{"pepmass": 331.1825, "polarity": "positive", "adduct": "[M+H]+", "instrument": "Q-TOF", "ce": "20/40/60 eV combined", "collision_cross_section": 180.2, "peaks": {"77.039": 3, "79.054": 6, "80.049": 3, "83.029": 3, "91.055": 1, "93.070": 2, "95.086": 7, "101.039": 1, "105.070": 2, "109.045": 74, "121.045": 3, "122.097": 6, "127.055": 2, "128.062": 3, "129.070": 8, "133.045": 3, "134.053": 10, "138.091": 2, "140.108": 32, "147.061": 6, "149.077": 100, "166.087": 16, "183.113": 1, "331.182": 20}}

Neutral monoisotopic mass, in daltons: 330.1744. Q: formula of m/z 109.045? C7H6F+. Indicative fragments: 109.045 = fluorobenzyl. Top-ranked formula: C19H23FN2O2. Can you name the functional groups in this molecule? urea; benzene ring; pyrrolidine; aryl fluoride. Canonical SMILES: O=C(NC(c1ccc(F)cc1)C1CC1)N1CC2C3CCC(O3)C2C1.
